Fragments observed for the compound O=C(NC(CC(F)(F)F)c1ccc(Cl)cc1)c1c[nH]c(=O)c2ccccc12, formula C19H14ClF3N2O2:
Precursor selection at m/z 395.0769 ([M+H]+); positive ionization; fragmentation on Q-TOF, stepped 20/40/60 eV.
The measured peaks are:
	add_peak(128.0501, 0.30)
	add_peak(143.0063, 0.25)
	add_peak(145.0527, 0.15)
	add_peak(146.0596, 0.12)
	add_peak(172.0401, 0.29)
	add_peak(189.0664, 0.32)
	add_peak(207.0185, 0.13)
	add_peak(395.0774, 1.00)
Collision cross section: 193.0
